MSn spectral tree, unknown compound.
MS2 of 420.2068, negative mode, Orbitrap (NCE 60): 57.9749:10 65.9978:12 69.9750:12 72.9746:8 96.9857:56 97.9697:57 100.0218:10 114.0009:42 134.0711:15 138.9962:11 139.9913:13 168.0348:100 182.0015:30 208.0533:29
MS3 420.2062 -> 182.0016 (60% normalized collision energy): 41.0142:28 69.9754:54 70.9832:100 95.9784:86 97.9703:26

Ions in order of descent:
C20H30N5O3S- -(C14H26N2O)-> C6H4N3O2S-
1. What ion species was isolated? [M-H]-
2. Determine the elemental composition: C20H31N5O3S
3. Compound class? N-arylamides
4. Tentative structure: CCCCNC(=O)C1CCN(c2nc(NC(C)=O)c(C(=O)N3CCCC3)s2)CC1
5. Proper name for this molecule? N-BUTYL-1-[4-ACETAMIDO-5-(PYRROLIDINE-1-CARBONYL)-1,3-THIAZOL-2-YL]PIPERIDINE-4-CARBOXAMIDE
